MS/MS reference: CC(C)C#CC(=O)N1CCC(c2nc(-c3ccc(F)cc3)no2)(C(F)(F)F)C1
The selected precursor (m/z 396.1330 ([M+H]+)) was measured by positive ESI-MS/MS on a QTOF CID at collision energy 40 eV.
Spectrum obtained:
65.0388 ... 17% <C5H5+>
67.0544 ... 43% <C5H7+>
95.0493 ... 100% <C6H7O+>
146.0417 ... 10% <C6H6F2NO+>
163.0309 ... 9%
166.0479 ... 10% <C6H7F3NO+>
Collision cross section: 194.4
